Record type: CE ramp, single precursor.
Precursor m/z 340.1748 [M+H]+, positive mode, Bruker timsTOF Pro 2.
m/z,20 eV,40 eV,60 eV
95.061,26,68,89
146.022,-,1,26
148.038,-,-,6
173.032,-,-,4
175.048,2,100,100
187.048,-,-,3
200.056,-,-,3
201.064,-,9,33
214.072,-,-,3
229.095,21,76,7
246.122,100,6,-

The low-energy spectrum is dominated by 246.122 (C11H15F3N3+), the high-energy spectrum by 175.048 (C7H6F3N2+).
FORMULA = C16H20F3N5
SMILES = Cc1n[nH]cc1CNC1CCN(c2ccc(C(F)(F)F)cn2)CC1
